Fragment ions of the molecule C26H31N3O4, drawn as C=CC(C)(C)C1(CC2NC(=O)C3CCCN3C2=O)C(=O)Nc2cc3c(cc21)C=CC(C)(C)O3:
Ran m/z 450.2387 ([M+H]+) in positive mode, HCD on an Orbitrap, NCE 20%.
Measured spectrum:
**+++, 30-100%** 381.1690 [C21H23N3O4+]
**++, 5-30%** 154.0738 [C7H10N2O2+]; 382.1769 [C21H24N3O4+]; 450.2362
**+, 0-5%** 215.0944 [C13H13NO2+]; 310.1079; 363.1582
